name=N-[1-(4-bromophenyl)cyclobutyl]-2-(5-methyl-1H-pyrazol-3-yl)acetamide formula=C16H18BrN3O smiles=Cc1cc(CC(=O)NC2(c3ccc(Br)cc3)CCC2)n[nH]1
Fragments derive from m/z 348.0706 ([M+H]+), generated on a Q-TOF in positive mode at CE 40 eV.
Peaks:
95.0607   84, 102.0466   14, 115.0545   10, 123.0556   44, 129.0701   35, 130.0777   100, 140.0821   18, 168.9643   6, 180.9651   92, 208.9966   10
